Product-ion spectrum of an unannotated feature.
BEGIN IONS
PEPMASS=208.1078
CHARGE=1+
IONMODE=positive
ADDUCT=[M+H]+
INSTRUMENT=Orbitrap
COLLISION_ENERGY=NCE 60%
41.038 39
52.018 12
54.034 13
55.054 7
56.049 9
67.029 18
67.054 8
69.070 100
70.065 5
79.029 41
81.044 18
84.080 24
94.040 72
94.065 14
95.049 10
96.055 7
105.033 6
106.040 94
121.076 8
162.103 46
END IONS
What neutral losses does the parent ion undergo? CH2O2 (formic acid (or H2O + CO)) to 162.103. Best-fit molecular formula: C10H13N3O2. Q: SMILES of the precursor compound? C1CCCCN1c1nccc(C(=O)O)n1. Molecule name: 2-(piperidin-1-yl)pyrimidine-4-carboxylic acid.
